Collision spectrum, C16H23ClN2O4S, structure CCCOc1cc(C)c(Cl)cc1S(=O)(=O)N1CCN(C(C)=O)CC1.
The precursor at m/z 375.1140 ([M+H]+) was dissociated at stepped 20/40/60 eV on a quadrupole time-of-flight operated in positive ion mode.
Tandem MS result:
Abundant (>30%) | 85.076 [C4H9N2+] / 87.092 [C4H11N2+] / 188.978 [C7H6ClO2S+] / 333.104 [C14H22ClN2O3S+] / 375.114 [C16H24ClN2O4S+]
Less abundant (5-30%) | 97.011 / 112.008 / 129.103 [C6H13N2O+] / 144.988 [C6H6ClS+] / 149.039 / 160.983 [C6H6ClOS+] / 172.983 [C7H6ClOS+] / 184.982 [C8H6ClOS+] / 291.056 [C11H16ClN2O3S+] / 333.067 [C13H18ClN2O4S+]
Low abundance (<5%) | 113.015 [C6H6Cl+]
